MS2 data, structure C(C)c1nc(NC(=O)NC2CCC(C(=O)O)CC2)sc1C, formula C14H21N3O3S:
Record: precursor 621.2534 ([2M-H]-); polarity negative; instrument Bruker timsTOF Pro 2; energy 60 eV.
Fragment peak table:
**over 30%** 168.067, 142.088
**5 to 30%** 141.049, 124.077
**up to 5%** 125.060
Ion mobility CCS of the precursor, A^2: 257.4
